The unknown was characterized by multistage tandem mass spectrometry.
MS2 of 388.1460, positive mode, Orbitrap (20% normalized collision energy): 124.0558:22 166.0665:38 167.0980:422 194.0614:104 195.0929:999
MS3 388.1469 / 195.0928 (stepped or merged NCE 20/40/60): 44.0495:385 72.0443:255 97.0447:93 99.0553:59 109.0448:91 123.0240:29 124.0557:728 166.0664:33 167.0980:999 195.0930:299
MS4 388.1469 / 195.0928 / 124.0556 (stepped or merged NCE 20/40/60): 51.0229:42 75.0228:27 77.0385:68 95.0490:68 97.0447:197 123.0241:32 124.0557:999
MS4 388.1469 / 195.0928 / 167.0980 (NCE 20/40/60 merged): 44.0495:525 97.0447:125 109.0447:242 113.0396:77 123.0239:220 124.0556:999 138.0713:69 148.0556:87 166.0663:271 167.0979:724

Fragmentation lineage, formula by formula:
C20H20F2N3O3+, minus C10H8FNO2 gives C10H12FN2O+, minus C3H5NO gives C7H7FN+
C20H20F2N3O3+, minus C10H8FNO2 gives C10H12FN2O+, minus CO gives C9H12FN2+
adduct: [M+H]+
formula: C20H19F2N3O3
smiles: O=C(Cc1cccc(F)c1)NCC(=O)N1CCNC(=O)C1c1ccccc1F
